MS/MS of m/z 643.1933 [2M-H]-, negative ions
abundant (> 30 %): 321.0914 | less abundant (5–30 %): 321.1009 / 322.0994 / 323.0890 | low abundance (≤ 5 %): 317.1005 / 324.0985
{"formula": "C15H16ClFN4O", "instrument": "Bruker timsTOF Pro 2", "collision_energy": "20 eV", "ccs": "235.1"}
